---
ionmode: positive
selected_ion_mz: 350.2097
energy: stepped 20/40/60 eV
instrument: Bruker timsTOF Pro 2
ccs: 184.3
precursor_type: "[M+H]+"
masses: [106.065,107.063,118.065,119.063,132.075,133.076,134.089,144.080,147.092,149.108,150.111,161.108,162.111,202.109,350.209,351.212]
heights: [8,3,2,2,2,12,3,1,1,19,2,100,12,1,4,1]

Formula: C19H23N7
Smiles: Cc1cc(C)n(-c2cncc(NCc3ccc(N4CCCC4)nc3)n2)n1
